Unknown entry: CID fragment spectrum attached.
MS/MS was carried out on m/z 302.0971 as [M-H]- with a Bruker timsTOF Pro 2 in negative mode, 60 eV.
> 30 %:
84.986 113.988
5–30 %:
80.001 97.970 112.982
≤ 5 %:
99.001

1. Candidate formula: C15H17N3O2S
2. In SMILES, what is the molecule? COc1cnc(NC(=O)NC2CCc3ccccc3C2)s1
